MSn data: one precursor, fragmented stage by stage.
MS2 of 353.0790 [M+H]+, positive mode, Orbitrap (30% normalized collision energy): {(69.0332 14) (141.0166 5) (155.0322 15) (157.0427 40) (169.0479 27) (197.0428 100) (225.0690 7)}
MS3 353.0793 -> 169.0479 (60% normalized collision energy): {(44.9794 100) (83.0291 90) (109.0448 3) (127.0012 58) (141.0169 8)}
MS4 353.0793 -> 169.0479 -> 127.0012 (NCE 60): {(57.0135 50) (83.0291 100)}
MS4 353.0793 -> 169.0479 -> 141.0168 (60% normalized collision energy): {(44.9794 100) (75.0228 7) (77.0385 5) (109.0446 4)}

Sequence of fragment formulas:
C16H18FN2O2S2+ -(C7H8N2O2S)-> C9H10FS+ -(C3H6)-> C6H4FS+
C16H18FN2O2S2+ -(C7H8N2O2S)-> C9H10FS+ -(C2H4)-> C7H6FS+
Identify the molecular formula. C16H17FN2O2S2
Structure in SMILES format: CC(=O)c1sc(NC(=O)CCCSc2ccc(F)cc2)nc1C
